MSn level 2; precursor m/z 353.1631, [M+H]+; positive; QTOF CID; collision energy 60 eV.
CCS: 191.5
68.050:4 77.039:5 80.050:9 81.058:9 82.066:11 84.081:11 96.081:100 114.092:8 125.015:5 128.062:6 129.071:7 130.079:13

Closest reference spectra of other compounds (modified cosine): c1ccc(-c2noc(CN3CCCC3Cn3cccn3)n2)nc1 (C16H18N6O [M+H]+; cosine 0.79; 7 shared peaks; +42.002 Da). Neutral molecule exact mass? 352.1554. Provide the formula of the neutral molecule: C18H25ClN2O3. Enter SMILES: COC1(CO)CCCN(C(=O)NC2CC(c3cccc(Cl)c3)C2)C1.
